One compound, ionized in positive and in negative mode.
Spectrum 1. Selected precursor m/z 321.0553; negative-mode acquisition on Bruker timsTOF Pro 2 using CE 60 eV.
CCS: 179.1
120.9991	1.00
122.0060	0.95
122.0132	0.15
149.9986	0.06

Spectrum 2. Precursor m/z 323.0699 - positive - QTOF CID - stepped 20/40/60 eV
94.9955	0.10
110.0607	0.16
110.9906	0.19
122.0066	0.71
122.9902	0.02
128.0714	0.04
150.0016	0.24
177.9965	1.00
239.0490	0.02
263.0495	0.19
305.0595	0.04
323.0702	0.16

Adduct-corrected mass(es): 322.0626 from 321.0553 as [M-H]-; 322.0626 from 323.0699 as [M+H]+.
Formula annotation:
C14H14N2O5S
Label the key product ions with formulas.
from the [M-H]- precursor, 122.0132 C5H2N2O2-, 122.0060 C6H4NS-, 120.9991 C6H3NS-
Putative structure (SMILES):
O=C(O)CC1CN(C(=O)c2ncoc2-c2cccs2)CCO1
